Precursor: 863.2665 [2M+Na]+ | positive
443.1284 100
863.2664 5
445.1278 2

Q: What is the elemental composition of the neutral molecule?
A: C17H28N2O6S2
Q: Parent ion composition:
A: C34H56N4NaO12S4+
Q: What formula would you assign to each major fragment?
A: 443.1284 C17H28N2NaO6S2+
Q: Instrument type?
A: Bruker timsTOF Pro 2
Q: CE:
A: 20 eV
Q: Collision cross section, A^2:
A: 287.5
